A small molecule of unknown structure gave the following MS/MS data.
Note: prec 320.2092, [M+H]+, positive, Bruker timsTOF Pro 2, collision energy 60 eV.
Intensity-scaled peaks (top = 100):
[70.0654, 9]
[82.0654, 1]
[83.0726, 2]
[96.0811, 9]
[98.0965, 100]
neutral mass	319.2008
precursor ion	C16H26N5O2+
fragments	98.0965 C6H12N+; 96.0811 C6H10N+; 70.0654 C4H8N+
formula	C16H25N5O2
rdbe	7
groups	amide, methoxy, tertiary amine, piperidine, piperazine, pyrimidine
smiles	COc1cnc(C(=O)N2CCN(C3CCCN(C)C3)CC2)nc1
